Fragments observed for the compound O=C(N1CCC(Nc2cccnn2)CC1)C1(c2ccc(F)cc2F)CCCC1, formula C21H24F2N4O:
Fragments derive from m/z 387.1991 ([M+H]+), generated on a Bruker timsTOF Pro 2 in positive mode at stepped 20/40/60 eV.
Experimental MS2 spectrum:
dominant (> 30 %)	127.0361; 387.1997; 181.0829
intermediate (5–30 %)	179.1297; 96.0561
minor (≤ 5 %)	84.0817
